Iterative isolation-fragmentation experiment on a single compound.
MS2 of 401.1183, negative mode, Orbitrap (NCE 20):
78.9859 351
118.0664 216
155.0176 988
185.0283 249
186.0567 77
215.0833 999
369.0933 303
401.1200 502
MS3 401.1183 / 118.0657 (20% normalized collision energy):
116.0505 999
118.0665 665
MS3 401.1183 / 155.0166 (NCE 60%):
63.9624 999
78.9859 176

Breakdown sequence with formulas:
C20H21N2O5S-, minus C12H13NO5S gives C8H8N-
C20H21N2O5S-, minus C13H14N2O3 gives C7H7O2S-
Precursor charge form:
[M-H]-
Which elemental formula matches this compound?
C20H22N2O5S
2D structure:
COc1ccc(S(C)(=O)=O)cc1C(=O)NC1CCN(Cc2ccccc2)C1=O
